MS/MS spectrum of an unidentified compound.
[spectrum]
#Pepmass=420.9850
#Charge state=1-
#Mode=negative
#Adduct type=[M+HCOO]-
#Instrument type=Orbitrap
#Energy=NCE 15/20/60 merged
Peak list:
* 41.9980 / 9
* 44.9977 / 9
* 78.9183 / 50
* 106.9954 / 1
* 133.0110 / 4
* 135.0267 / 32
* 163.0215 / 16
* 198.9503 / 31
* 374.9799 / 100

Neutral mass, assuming [M+HCOO]-: 420.9850 - 44.9982 = 375.9868 Da.
The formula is C16H13BrN2O2S (-3.5 ppm, RDBE 11).
Identify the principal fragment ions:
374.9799 C16H12BrN2O2S-, loss of formic acid from the adduct (CH2O2)
198.9503 C6H4BrN2O-, loss of C11H10O3S
163.0215 C9H7OS-, loss of C8H7BrN2O3
135.0267 C8H7S-, loss of C9H7BrN2O4
133.0110 C8H5S-, loss of C9H9BrN2O4
78.9183 Br-, loss of C17H14N2O4S; bromide
41.9980 CNO-, loss of C16H14BrNO3S; cyanate
Cleaved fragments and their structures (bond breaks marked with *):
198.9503 *NC(=O)c1cncc(Br)c1
163.0215 *C(c1ccsc1)c1ccco1
The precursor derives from 5-bromo-N-[2-(furan-2-yl)-2-(thiophen-3-yl)ethyl]pyridine-3-carboxamide (C16H13BrN2O2S), SMILES O=C(NCC(c1ccsc1)c1ccco1)c1cncc(Br)c1.
